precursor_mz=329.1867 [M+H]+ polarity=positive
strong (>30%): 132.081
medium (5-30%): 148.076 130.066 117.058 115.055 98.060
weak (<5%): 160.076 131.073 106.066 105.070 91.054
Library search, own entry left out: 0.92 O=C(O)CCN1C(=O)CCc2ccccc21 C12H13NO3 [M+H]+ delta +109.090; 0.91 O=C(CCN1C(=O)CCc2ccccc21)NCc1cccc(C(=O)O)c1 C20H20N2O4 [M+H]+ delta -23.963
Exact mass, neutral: 328.1787
Write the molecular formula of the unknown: C19H24N2O3
Does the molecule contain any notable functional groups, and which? amide, lactam, benzene ring, morpholine
In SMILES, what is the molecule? O=C1CCc2ccccc2N1CCC(=O)N1CCOCC1C1CC1
Annotated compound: 1-[3-(3-cyclopropylmorpholin-4-yl)-3-oxopropyl]-1,2,3,4-tetrahydroquinolin-2-one
Instrument: Bruker timsTOF Pro 2
Collision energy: 60 eV
Collision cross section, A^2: 180.5
